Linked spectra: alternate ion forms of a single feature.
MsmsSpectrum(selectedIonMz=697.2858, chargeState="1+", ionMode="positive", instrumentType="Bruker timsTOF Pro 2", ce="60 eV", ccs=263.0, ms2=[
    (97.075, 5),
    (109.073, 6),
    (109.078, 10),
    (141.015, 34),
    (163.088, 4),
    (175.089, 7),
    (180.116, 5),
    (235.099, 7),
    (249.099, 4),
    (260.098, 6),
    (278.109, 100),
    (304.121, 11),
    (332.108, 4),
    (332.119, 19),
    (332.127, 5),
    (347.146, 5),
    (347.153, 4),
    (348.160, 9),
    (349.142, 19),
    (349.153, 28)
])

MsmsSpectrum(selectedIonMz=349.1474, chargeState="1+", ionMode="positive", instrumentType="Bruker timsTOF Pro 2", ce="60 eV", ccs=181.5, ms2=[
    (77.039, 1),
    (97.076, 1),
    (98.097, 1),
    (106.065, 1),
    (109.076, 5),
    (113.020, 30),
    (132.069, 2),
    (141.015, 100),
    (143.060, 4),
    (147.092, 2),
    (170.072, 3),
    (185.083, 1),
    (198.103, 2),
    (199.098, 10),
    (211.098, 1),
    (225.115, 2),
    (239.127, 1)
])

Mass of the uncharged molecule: 348.1393 from 697.2858 as [2M+H]+, 348.1401 from 349.1474 as [M+H]+.
{"formula": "C17H18F2N4O2", "fragments": "from the [2M+H]+ precursor, 278.109 C17H13FN3+, 260.098 C14H12F2N3+, 141.015 C7H3F2O+, 97.075 C5H9N2+", "smiles": "Cc1c(C2CN(C(=O)c3c(F)cccc3F)CC2C(N)=O)cnn1C"}
